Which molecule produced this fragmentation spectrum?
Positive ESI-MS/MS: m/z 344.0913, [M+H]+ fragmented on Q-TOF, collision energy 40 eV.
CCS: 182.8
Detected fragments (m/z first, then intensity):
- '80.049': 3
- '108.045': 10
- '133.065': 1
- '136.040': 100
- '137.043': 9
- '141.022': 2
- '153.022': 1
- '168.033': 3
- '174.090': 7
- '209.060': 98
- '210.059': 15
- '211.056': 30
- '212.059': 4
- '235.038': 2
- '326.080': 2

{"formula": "C16H14ClN5O2", "groups": "amide, benzene ring, pyridine, aryl chloride", "smiles": "Cc1ccc(C(=O)Nc2ccc(-c3n[nH]c(C)n3)c(Cl)c2)c(=O)[nH]1"}
